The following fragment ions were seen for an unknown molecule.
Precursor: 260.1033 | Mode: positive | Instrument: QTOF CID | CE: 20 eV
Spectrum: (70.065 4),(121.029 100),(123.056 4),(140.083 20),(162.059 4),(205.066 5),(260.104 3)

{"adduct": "[M+H]+", "neutral_mass": "259.0957", "precursor_ion": "C13H14N3O3+", "fragments": "140.083 C6H10N3O+; 121.029 C7H5O2+; 70.065 C4H8N+", "formula": "C13H13N3O3", "rdbe": "9", "groups": "amide, phenol, benzene ring", "smiles": "c1(O)ccccc1C(=O)NC1(c2ncon2)CCC1"}
